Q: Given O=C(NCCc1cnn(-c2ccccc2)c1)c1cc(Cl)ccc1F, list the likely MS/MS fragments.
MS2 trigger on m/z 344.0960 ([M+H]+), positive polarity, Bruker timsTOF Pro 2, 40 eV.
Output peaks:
tall (30-100%): m/z 156.9857; 171.0924
medium (5-30%): m/z 77.0387; 104.0496; 128.9906; 130.0655; 144.0813; 156.0685
short (0-5%): m/z 117.0698; 128.0535
